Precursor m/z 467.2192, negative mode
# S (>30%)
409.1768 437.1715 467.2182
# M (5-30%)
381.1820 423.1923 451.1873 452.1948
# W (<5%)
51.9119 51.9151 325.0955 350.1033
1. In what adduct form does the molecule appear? [M-H]-
2. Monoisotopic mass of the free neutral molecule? 468.2274
3. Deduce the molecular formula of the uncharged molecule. C27H28N6O2
4. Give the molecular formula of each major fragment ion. 452.1948 C26H24N6O2-, 451.1873 C26H23N6O2-, 437.1715 C25H21N6O2-, 423.1923 C25H23N6O-, 409.1768 C24H21N6O-, 381.1820 C23H21N6-
5. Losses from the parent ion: CH3 (a methyl radical) to 452.1948
6. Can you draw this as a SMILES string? COc1ccc(-c2nc3ccc(-c4nc5ccc(N6CCN(C)CC6)cc5[nH]4)cc3[nH]2)cc1OC
7. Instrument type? Orbitrap ID-X
8. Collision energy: merged NCE 20/45/60
